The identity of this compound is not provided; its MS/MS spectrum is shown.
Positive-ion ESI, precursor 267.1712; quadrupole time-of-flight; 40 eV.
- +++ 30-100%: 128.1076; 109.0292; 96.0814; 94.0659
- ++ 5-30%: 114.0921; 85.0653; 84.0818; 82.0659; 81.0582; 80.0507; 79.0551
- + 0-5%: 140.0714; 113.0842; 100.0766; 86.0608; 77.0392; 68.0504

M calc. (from [M+H]+): 267.1712 - 1.0073 = 266.1639 Da
There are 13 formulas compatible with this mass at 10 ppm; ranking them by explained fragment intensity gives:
C14H22N2O3 +3.3 ppm, 98%
C8H23N6O2P +7.2 ppm, 66%
C7H19FN8O2 +9.1 ppm, 66%
C7H22N8OS +0.7 ppm, 64%
Since C14H22N2O3 explains more fragment intensity than any rival, it was chosen (+3.3 ppm, RDBE 5).
Annotated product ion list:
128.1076 C7H14NO+, loss of C7H9NO2
109.0292 C6H5O2+, loss of C8H18N2O
96.0814 C6H10N+, loss of C8H13NO3
94.0659 C6H8N+, loss of C8H15NO3
82.0659 C5H8N+, loss of C9H15NO3
81.0582 C5H7N+, loss of C9H16NO3
80.0507 C5H6N+, loss of C9H17NO3
Substructures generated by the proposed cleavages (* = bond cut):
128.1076 *CC1CC(OC)CN1C
109.0292 *C(=O)c1ccc(C)o1
96.0814 *CC1CC(*)CN1C
94.0659 *CC1CC(*)CN1C
Formula C14H22N2O3 - structure COC1CC(CN(C)C(=O)c2ccc(C)o2)N(C)C1.
